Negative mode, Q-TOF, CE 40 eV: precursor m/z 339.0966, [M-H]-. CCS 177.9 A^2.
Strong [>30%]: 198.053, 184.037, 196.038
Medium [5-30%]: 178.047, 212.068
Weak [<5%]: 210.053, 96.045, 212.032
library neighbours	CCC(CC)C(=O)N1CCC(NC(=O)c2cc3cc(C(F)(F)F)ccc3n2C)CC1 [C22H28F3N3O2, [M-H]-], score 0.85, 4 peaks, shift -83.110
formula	C16H15F3N2O3
rdbe	9
groups	carboxylic acid, amide, benzene ring, indole, trifluoromethyl
smiles	Cn1c(C(=O)N(CC(=O)O)C2CC2)cc2cc(C(F)(F)F)ccc21
